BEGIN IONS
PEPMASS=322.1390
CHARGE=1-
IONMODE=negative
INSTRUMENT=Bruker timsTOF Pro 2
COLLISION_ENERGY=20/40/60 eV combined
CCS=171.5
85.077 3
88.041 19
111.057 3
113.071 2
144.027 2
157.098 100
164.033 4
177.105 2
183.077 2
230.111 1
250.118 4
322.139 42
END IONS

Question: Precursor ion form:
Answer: [M-H]-
Question: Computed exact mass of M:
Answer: 323.1457
Question: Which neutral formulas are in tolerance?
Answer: C13H20F3N3O3 (+1.9 ppm), C19H21N3S (+2.0 ppm), C11H22F5N3S (+2.5 ppm); 36 CHNOPSFCl formulas within 10 ppm
Question: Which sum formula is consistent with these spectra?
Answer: C13H20F3N3O3
Question: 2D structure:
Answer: CC(O)C(=O)N1CCN(C(=O)NC(C2CC2)C(F)(F)F)CC1
